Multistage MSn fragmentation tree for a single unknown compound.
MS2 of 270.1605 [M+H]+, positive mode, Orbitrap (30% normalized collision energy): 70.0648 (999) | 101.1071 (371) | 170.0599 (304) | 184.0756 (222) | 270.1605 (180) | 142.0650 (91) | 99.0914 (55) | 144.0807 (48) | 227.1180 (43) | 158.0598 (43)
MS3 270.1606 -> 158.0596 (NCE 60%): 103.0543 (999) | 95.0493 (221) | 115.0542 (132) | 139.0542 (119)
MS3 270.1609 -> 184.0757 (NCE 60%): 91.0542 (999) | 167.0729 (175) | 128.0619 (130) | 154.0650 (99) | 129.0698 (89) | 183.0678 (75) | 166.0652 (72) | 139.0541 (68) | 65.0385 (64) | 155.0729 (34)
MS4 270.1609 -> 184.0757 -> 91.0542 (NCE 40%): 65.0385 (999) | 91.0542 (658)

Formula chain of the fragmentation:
C16H20N3O+ -(C6H12N2)-> C10H8NO+
C16H20N3O+ -(C4H10N2)-> C12H10NO+ -(C5H3NO)-> C7H7+
formula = C16H19N3O
smiles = c1ccc2c(c1)CCC2Cc1nc(C2CCCN2)no1
